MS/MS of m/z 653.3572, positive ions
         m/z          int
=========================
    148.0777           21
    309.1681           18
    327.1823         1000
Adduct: [2M+H]+
Formula: C18H22N4O2
Fragments: 327.1823 C18H23N4O2+
Groups: amide; benzene ring; pyrazole
Smiles: CC(=O)Nc1ccc(CC(=O)Nc2cc(C3CCCC3)[nH]n2)cc1
Name: N-(5-cyclopentyl-1H-pyrazol-3-yl)-2-(4-acetamidophenyl)acetamide
Instrument: Bruker timsTOF Pro 2
Collision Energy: 40 eV
Ccs: 248.5
